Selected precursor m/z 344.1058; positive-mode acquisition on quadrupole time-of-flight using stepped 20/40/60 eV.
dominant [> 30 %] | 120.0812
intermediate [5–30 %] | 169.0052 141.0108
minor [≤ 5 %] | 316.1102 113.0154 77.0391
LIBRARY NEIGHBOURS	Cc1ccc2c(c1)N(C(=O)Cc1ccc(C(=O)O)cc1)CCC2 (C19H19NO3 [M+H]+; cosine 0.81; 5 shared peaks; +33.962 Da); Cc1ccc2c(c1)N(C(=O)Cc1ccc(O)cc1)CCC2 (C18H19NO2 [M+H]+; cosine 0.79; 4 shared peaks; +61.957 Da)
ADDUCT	[M+H-NH3]+
FORMULA	C19H21ClN2O3
SMILES	CCOc1c(Cl)cccc1CC(=O)NC(C)(C(N)=O)c1ccccc1
